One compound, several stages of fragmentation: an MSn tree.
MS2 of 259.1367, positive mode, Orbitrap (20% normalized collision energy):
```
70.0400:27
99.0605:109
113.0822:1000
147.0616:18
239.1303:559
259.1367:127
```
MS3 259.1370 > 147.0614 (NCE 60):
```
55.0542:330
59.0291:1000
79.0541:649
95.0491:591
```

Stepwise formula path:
C11H17F2N4O+ -(C4H8N4)-> C7H9F2O+
Q: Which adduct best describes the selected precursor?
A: [M+H]+
Q: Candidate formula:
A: C11H16F2N4O
Q: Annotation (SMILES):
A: CN(Cc1ncn[nH]1)C(=O)C1CCC(F)(F)CC1
